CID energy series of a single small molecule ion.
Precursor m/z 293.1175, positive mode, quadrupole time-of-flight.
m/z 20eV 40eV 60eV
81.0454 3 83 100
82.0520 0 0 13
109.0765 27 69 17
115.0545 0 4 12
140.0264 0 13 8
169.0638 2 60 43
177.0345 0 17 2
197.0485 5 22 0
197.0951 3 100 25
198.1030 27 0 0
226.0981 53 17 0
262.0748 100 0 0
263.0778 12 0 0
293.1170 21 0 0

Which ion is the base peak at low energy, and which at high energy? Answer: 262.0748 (C13H13ClN3O+) and 81.0454 (C4H5N2+), respectively.
What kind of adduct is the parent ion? [M+H]+. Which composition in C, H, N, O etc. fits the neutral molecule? C14H17ClN4O. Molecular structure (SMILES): CCn1nccc1CNc1cc(C(=O)NC)ccc1Cl.
